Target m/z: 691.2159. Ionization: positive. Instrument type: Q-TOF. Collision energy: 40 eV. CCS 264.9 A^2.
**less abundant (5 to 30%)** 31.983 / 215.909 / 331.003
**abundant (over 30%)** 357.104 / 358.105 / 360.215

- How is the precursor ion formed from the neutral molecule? [2M+Na]+
- Formula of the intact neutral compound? C20H18N2OS
- What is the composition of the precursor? C40H36N4NaO2S2+
- Major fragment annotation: 357.104 C20H18N2NaOS+
